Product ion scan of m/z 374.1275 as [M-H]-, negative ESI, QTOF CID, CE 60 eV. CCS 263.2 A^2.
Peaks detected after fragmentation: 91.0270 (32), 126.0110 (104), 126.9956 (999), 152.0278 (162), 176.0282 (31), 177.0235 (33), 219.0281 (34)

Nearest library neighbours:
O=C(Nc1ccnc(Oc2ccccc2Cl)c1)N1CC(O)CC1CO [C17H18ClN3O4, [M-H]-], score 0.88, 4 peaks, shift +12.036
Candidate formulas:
C19H22ClN3O3 (-0.5 ppm), C14H22ClF4N3O2 (+3.0 ppm), C12H27ClN3O6P (+5.8 ppm); 94 CHNOPSFCl formulas within 10 ppm
Based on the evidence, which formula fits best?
C19H22ClN3O3
Record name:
N-[2-(2-chlorophenoxy)pyridin-4-yl]-2-ethyl-2-(hydroxymethyl)pyrrolidine-1-carboxamide
Inferred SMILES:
CCC1(CO)CCCN1C(=O)Nc1ccnc(Oc2ccccc2Cl)c1
